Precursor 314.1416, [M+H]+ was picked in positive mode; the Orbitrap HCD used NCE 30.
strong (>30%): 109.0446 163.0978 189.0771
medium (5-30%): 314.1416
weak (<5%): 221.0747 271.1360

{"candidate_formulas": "C18H20ClN3 (-0.8 ppm), C16H16FN5O (+1.4 ppm), C8H20FN7O3S (+3.5 ppm); 14 CHNOPSFCl formulas within 5 ppm", "formula": "C16H16FN5O", "precursor_ion": "C16H17FN5O+", "fragments": "189.0771 C9H9N4O+, 163.0978 C8H11N4+, 109.0446 C7H6F+", "name": "3-{2-ETHYL-[1,2,4]TRIAZOLO[1,5-A]PYRIDIN-8-YL}-1-[(4-FLUOROPHENYL)METHYL]UREA", "smiles": "CCc1nc2c(NC(=O)NCc3ccc(F)cc3)cccn2n1"}
